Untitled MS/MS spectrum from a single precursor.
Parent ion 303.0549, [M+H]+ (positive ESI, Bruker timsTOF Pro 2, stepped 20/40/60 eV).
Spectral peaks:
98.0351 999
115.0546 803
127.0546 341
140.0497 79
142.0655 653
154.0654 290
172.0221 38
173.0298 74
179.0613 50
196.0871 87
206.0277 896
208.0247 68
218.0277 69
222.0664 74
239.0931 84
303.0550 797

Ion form [M+H]+; neutral M computed as 303.0549 - 1.0073 = 302.0476.
A 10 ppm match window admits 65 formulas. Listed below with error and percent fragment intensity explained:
C7H9F3N4O6 +0.7 ppm, 94%
C13H10N4O3S +0.9 ppm, 97%
C10H11FN4O4S -2.9 ppm, 91%
C9H9F2N6O2P -5.4 ppm, 93%
C10H9ClF2N6O -6.0 ppm, 73%
Under C13H10N4O3S, m/z 239.0931 reads as C13H11N4O+; under C7H9F3N4O6 it has no valid formula.
Formula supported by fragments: C13H10N4O3S, +0.9 ppm, RDBE 11.
Product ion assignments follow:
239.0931 C13H11N4O+, loss of sulfur dioxide (O2S)
222.0664 C13H8N3O+, loss of H3NO2S
206.0277 C10H8NO2S+, loss of C3H3N3O
173.0298 C10H7NS+, loss of C3H4N3O3
154.0654 C11H8N+, loss of C2H3N3O3S
142.0655 C10H8N+, loss of C3H3N3O3S
140.0497 C10H6N+, loss of C3H5N3O3S
127.0546 C10H7+, loss of C3H4N4O3S
98.0351 C3H4N3O+, loss of C10H7NO2S
Interpreted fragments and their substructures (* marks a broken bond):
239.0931 *c1cccc2cccc(N(*)Cc3nc(=O)[nH][nH]3)c12
206.0277 *N1c2cccc3cccc(c23)S1(=O)=O
127.0546 *c1cccc2cccc(*)c12
98.0351 *Cc1nc(=O)[nH][nH]1
Pretty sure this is O=c1nc(CN2c3cccc4cccc(c34)S2(=O)=O)[nH][nH]1 - formula checks out as C13H10N4O3S.
